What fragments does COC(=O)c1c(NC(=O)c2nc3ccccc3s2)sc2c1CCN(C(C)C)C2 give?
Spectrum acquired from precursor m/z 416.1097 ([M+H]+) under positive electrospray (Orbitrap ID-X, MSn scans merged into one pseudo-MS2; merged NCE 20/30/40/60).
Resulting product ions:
peak(44.9794, 29) peak(72.0804, 1000)(C4H10N+) peak(148.0213, 67)(C8H6NS+) peak(177.9956, 76)(C8H4NO2S+) peak(180.0111, 104)(C8H6NO2S+) peak(192.0111, 21)(C9H6NO2S+) peak(210.0217, 59)(C9H8NO3S+) peak(249.0691, 51)(C12H13N2O2S+) peak(313.0101, 33)(C15H9N2O2S2+) peak(345.0360, 382)(C16H13N2O3S2+)
peak(416.1100, 47)(C20H22N3O3S2+)
